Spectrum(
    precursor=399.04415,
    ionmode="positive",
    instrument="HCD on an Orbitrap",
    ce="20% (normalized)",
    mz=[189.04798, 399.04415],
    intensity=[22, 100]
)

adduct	[M+H]+
candidate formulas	C17H13F3N2O2S2 (-0.5 ppm), C16H15ClF4O3S (+0.5 ppm), C13H13ClF6O5 (+3.3 ppm), C10H10F4N8OS2 (+3.4 ppm); 124 CHNOPSFCl formulas within 5 ppm
formula	C17H13F3N2O2S2
fragments	189.04798 C10H9N2S+
groups	sulfonamide; benzene ring; pyridine; thiophene; trifluoromethyl
smiles	O=S(=O)(NCc1ccnc(-c2ccsc2)c1)c1ccccc1C(F)(F)F
